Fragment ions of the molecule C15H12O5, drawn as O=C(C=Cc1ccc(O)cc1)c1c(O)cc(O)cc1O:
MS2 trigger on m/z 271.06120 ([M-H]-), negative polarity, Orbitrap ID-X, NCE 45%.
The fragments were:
strong (>30%): 107.01390 119.05035 151.00395
medium (5-30%): 63.02379 65.00308 83.01374 93.03453 165.01961 177.01970 185.06139 187.04048 271.06238
weak (<5%): 143.05043 145.02975 161.06114 169.01472 227.07225
